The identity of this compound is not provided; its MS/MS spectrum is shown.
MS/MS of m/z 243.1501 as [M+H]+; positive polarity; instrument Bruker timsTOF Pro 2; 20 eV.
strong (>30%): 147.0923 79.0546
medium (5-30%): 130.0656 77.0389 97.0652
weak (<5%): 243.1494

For [M+H]+ the neutral molecule weighs 243.1501 - 1.0073 = 242.1428.
Got 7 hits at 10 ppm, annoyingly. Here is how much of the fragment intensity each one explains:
C12H19FN2O2 -1.0 ppm, 48%
C13H23O2P -3.1 ppm, 90%
C15H18N2O +3.8 ppm, 100%
C14H23ClO -3.8 ppm, 82%
C10H18F4N2 +9.1 ppm, 0%
Annotation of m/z 130.0656 as C9H8N+ requires C15H18N2O; C13H23O2P cannot supply it.
Final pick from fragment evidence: C15H18N2O, at +3.8 ppm, RDBE 8.
Given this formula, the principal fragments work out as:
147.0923 C9H11N2+, loss of C6H8O
130.0656 C9H8N+, loss of C6H11NO
97.0652 C6H9O+, loss of C9H10N2
79.0546 C6H7+, loss of C9H12N2O
77.0389 C6H5+, loss of C9H14N2O; phenyl
Confirmed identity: 3-(1-{[(1S,4R)-4-(hydroxymethyl)cyclopent-2-en-1-yl]amino}ethyl)benzonitrile, C15H18N2O, CC(NC1C=CC(CO)C1)c1cccc(C#N)c1
